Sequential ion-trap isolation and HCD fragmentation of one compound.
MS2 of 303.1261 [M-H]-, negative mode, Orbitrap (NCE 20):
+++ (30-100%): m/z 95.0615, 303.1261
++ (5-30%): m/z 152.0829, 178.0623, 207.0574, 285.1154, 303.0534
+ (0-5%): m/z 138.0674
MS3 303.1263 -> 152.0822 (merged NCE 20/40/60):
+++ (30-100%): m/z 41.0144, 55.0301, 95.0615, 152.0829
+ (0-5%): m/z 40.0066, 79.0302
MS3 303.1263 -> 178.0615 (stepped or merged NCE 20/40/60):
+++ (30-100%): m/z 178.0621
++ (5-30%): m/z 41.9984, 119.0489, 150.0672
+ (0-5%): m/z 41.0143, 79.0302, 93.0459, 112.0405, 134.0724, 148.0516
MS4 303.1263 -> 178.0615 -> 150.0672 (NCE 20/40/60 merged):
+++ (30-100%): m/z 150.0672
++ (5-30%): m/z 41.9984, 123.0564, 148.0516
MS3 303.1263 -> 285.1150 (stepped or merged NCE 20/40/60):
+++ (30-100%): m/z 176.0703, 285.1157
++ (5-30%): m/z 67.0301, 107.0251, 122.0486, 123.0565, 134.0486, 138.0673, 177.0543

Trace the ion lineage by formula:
C15H16FN4O2- -(C8H6FNO)-> C7H10N3O-
C15H16FN4O2- -(C7H8FN)-> C8H8N3O2- -(CO)-> C7H8N3O-
C15H16FN4O2- -(H2O)-> C15H14FN4O-
{"formula": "C15H17FN4O2", "smiles": "Cc1nc(N)n(CC(=O)NCc2ccc(F)cc2)c(=O)c1C"}
